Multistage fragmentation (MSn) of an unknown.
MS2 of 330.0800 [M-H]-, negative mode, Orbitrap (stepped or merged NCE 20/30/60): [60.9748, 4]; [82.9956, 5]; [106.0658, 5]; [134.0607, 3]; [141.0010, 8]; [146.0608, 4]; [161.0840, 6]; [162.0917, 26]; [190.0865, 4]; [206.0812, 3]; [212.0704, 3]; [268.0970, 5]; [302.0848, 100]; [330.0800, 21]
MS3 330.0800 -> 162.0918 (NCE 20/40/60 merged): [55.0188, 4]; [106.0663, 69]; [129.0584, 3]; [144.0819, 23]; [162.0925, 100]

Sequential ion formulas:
C17H16NO4S- -(C7H4O3S)-> C10H12NO-
Formula	C17H17NO4S
Smiles	O=C(COC(=O)c1ccc(C)c(NC(=O)CC)c1)c1cccs1
